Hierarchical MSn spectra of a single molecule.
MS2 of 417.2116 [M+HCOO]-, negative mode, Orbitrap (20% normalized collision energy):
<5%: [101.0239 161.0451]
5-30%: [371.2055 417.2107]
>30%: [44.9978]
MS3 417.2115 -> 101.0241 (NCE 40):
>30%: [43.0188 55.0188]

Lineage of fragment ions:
C20H33O9- -(C16H28O6)-> C4H5O3-
Based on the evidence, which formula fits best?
C19H32O7
Compound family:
Fatty acyl glycosides
Proposed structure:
CC1=CC(=O)CC(C)(C)C1CCC(C)OC1OC(CO)C(O)C(O)C1O
Name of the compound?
3,5,5-Trimethyl-4-[3-(beta-D-glucopyranosyloxy)butyl]-2-cyclohexene-1-one
